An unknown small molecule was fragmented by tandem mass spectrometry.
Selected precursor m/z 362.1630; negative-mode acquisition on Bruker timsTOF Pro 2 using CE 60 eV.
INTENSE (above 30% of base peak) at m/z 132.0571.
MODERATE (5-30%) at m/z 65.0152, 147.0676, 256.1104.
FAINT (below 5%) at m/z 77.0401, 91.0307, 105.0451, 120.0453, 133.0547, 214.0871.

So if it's [M-H]-, the molecule itself is 362.1630 + 1.0073 = 363.1703 Da.
Taking C20H21N5O2 from the 57 candidates at 10 ppm (+2.1 ppm error, RDBE 13).
Observed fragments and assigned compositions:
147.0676 C7H7N4-, loss of C13H13NO2
132.0571 C7H6N3-, loss of C13H14N2O2
120.0453 C7H6NO-, loss of C13H14N4O
The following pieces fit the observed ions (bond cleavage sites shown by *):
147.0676 *Nc1nnc2cc(C)ccn12
132.0571 *c1nnc2cc(C)ccn12
120.0453 *N(*)C(=O)c1ccccc1
We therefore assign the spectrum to Cc1ccn2c(NC(=O)C3CCN(C(=O)c4ccccc4)CC3)nnc2c1, a compound of formula C20H21N5O2.
